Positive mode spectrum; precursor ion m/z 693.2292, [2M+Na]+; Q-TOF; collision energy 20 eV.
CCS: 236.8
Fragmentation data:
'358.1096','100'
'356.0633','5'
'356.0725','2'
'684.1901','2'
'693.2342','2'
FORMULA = C15H15F2N5O2
